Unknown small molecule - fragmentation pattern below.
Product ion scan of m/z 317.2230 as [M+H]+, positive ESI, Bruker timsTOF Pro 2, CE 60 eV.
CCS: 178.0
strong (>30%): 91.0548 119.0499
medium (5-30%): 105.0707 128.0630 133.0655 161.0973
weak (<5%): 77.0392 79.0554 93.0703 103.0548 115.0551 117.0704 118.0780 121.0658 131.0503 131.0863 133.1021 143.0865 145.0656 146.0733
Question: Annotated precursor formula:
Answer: C19H29N2O2+
Question: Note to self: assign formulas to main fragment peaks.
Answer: 161.0973 C11H13O+; 119.0499 C8H7O+; 91.0548 C7H7+
Question: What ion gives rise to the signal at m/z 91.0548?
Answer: C7H7+
Question: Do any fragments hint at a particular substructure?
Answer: 91.0548 = benzyl/tropylium
Question: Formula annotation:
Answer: C19H28N2O2
Question: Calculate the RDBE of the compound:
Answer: 7
Question: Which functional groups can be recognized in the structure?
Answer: amide, tertiary amine, benzene ring, piperidine
Question: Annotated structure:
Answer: CC(=O)NCC1CCN(Cc2cccc3c2OC(C)(C)C3)CC1
Question: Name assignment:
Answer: N-({1-[(2,2-dimethyl-2,3-dihydro-1-benzofuran-7-yl)methyl]piperidin-4-yl}methyl)acetamide
